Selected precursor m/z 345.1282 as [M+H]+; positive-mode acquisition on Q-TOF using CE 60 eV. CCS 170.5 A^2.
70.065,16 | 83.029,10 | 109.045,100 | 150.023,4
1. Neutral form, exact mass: 344.1206
2. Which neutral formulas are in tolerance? C15H21FN2O4S (+0.9 ppm), C14H26ClFO4S (-4.4 ppm), C16H22FO5P (+5.9 ppm); 78 CHNOPSFCl formulas within 10 ppm
3. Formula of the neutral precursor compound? C15H21FN2O4S
4. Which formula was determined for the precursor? C15H22FN2O4S+
5. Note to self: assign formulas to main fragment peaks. 150.023 C4H8NO3S+; 109.045 C7H6F+; 70.065 C4H8N+
6. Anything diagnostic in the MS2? 109.045 = fluorobenzyl, 70.065 = pyrrolinium (proline/pyrrolidine immonium)
7. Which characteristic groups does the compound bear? carboxylic acid; sulfonamide; benzene ring; pyrrolidine; aryl fluoride
8. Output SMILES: CCC(Cc1ccc(F)cc1)NS(=O)(=O)N1CCCC1C(=O)O
9. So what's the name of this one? 1-{[1-(4-fluorophenyl)butan-2-yl]sulfamoyl}pyrrolidine-2-carboxylic acid
